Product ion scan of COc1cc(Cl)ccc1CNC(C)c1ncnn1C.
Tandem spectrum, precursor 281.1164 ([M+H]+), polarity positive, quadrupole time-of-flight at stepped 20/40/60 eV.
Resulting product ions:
84.0565 (45) "C3H6N3+"; 89.0395 (109) "C7H5+"; 90.0469 (34) "C7H6+"; 99.0004 (70) "C5H4Cl+"; 125.0161 (626) "C7H6Cl+"; 155.0269 (1000) "C8H8ClO+"; 198.0689 (106) "C10H13ClNO+"
